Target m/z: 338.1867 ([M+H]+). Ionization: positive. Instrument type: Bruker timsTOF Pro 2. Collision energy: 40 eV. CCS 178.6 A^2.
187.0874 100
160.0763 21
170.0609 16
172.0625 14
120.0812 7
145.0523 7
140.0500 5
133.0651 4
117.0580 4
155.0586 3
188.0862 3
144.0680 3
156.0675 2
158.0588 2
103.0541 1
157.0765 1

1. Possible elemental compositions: C20H23N3O2 (+1.2 ppm), C18H28NO3P (-3.7 ppm), C13H28FN5S2 (+7.1 ppm), C13H28N3O5P (+8.2 ppm), C17H27N3O2S (-8.8 ppm); 30 CHNOPSFCl formulas within 10 ppm
2. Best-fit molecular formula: C20H23N3O2
3. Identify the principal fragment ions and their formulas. 187.0874 C11H11N2O+; 172.0625 C10H8N2O+; 170.0609 C11H8NO+; 140.0500 C10H6N+; 133.0651 C9H9O+; 120.0812 C8H10N+; 117.0580 C8H7N+
4. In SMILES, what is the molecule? COc1ccc(-c2n[nH]cc2CNCC(OC)c2ccccc2)cc1
5. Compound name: (2-methoxy-2-phenylethyl)({[3-(4-methoxyphenyl)-1H-pyrazol-4-yl]methyl})amine
